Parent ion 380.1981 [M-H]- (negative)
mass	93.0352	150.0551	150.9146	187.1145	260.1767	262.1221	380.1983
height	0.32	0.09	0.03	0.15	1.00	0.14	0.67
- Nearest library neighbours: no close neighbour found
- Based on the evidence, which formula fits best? C22H27N3O3
- Assigned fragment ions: 150.0551 C8H8NO2-, 93.0352 C6H5O-
- Putative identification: N-({1-[(methylcarbamoyl)methyl]cyclohexyl}methyl)-2-(pyridin-3-yloxy)benzamide
- Canonical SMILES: c1ccc(Oc2cccnc2)c(C(=O)NCC2(CC(=O)NC)CCCCC2)c1
- Instrument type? Bruker timsTOF Pro 2
- CE: stepped 20/40/60 eV
- Collision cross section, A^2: 209.6
